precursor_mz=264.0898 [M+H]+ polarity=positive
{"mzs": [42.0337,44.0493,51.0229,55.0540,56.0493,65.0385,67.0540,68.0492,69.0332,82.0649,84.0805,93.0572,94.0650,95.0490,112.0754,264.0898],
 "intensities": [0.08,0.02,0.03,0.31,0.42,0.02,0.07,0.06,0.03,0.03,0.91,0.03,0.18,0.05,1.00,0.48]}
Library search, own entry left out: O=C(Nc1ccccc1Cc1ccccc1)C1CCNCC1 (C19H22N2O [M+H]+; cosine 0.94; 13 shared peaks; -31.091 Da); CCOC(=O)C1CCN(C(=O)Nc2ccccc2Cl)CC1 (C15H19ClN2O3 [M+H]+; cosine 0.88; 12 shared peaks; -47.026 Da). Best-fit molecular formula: C13H14ClN3O. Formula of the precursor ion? C13H15ClN3O+. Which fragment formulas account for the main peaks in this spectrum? 84.0805 C5H10N+; 68.0492 C4H6N+; 67.0540 C5H7+; 56.0493 C3H6N+; 55.0540 C4H7+; 42.0337 C2H4N+. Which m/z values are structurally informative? 84.0805 = tetrahydropyridinium (piperidine type). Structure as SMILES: c1cc(Cl)ccc1-c1noc(C2CCNCC2)n1. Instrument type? Orbitrap ID-X, MSn scans merged into one pseudo-MS2. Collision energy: merged NCE 20/30/40/60.
